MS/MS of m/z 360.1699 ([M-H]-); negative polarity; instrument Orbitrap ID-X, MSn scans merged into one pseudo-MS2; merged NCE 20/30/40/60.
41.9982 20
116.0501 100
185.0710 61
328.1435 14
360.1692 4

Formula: C22H23N3O2
Precursor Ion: C22H22N3O2-
Fragments: 328.1435 C21H18N3O-; 185.0710 C11H9N2O-; 116.0501 C8H6N-; 41.9982 CNO-
Neutral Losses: CH4O (methanol) to 328.1435
Smiles: c12ccccc1c(CCNC(=O)c1cc3ccccc3n1CCOC)c[nH]2
Name: N-[2-(1H-indol-3-yl)ethyl]-1-(2-methoxyethyl)-1H-indole-2-carboxamide
